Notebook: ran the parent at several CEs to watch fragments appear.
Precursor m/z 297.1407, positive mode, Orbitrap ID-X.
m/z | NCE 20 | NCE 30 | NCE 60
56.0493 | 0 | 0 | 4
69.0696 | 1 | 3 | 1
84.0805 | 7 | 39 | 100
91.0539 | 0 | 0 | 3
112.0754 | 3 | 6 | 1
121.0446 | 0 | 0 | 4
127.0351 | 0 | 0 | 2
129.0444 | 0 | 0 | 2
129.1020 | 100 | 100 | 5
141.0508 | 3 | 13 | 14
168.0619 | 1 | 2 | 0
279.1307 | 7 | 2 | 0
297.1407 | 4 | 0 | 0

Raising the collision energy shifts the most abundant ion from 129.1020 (C6H13N2O+) to 84.0805 (C5H10N+).
1. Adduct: [M+H]+
2. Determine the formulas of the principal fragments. 141.0508 C8H7F2+, 129.1020 C6H13N2O+, 84.0805 C5H10N+
3. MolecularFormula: C15H18F2N2O2
4. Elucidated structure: O=C(CCc1cccc(F)c1F)NC1CCCCNC1=O
